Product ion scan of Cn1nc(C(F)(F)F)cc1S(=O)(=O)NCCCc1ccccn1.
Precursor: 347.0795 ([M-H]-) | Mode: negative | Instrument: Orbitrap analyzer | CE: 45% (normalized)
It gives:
strong (>30%): 64.9698 [HO2S-] 228.0055 [C5H5F3N3O2S-]
medium (5-30%): 63.9619 [O2S-] 68.9953 [CF3-] 77.9650 [NO2S-] 79.0297 [C4H3N2-] 149.0327 [C5H4F3N2-] 164.0436 347.0795 [C13H14F3N4O2S-]
weak (<5%): 64.0062 133.0764 212.9944
